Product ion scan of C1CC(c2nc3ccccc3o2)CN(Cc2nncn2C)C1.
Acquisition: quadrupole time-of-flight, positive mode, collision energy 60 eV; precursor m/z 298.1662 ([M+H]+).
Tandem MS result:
over 30%: [146.061 [C9H8NO+], 172.077 [C11H10NO+]]
5 to 30%: [93.034, 96.082 [C6H10N+], 132.045 [C8H6NO+], 144.082 [C10H10N+], 157.053, 170.061 [C11H8NO+], 186.092 [C12H12NO+]]
up to 5%: [120.045 [C7H6NO+], 158.061 [C10H8NO+], 215.119 [C13H15N2O+]]
Collision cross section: 166.5
